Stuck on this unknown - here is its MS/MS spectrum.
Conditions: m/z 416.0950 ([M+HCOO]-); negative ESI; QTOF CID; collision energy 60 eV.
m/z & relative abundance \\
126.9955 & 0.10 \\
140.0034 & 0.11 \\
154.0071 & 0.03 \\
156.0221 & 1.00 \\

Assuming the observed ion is [M+HCOO]-, M is 416.0950 - 44.9982 = 371.0968 Da.
The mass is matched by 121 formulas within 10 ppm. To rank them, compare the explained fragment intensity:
C10H13F4N7O4 +0.8 ppm, 100%
C15H16ClF2N5O2 +2.0 ppm, 100%
C20H19Cl2N3 +3.2 ppm, 100%
The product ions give C15H16ClF2N5O2 and C20H19Cl2N3 the same support; formula: C15H16ClF2N5O2 (+2.0 ppm, RDBE 9).
The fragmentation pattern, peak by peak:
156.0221 C7H7ClNO-, loss of C9H10F2N4O3
126.9955 C6H4ClO-, loss of C10H13F2N5O3
Identity: 1-{[5-chloro-2-(difluoromethoxy)phenyl]methyl}-3-{5H,6H,7H,8H-[1,2,4]triazolo[1,5-a]pyridin-6-yl}urea, C15H16ClF2N5O2, structure O=C(NCc1cc(Cl)ccc1OC(F)F)NC1CCc2ncnn2C1.
